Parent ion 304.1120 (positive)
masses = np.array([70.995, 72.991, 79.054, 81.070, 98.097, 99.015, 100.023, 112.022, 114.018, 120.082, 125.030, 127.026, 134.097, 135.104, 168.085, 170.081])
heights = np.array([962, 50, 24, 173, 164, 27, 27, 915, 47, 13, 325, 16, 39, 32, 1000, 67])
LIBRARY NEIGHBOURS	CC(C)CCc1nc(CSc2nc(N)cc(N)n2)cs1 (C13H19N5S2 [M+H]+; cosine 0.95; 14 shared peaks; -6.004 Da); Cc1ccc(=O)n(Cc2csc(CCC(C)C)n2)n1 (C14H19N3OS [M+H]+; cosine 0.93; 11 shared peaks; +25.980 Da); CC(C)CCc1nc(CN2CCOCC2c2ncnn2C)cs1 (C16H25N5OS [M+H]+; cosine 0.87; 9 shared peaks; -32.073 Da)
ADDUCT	[M+H]+
FORMULA	C15H17N3O2S
GROUPS	pyridine; thiazole
SMILES	o1c(=O)n(Cc2csc(CCC(C)C)n2)c2ncccc12
INSTRUMENT	Bruker timsTOF Pro 2
COLLISION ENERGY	40 eV
CCS	169.1
